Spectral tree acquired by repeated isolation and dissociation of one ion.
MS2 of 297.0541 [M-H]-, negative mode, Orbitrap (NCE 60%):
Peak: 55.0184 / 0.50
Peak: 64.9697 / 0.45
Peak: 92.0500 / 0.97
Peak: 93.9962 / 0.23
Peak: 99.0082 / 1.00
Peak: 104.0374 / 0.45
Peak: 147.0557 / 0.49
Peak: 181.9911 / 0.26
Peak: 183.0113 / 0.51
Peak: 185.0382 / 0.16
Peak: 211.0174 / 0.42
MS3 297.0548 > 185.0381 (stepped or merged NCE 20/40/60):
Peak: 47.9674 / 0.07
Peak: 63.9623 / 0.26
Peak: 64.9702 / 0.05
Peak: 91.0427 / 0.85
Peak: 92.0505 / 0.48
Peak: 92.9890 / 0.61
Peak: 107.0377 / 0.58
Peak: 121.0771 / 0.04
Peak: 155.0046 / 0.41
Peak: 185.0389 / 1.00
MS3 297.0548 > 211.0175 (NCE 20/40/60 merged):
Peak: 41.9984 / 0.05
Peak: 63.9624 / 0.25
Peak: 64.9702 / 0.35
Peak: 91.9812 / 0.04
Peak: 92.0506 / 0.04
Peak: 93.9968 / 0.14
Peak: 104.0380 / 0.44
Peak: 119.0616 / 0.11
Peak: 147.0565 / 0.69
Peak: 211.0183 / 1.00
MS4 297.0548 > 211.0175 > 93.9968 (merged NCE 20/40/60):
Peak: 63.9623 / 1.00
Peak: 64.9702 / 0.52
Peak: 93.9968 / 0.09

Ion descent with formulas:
C12H13N2O5S- -(C5H4O3)-> C7H9N2O2S-
C12H13N2O5S- -(C4H6O2)-> C8H7N2O3S- -(C7H3NO)-> CH4NO2S-
{"formula": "C12H14N2O5S", "smiles": "CNS(=O)(=O)c1ccc(N2CC(C(=O)O)CC2=O)cc1"}
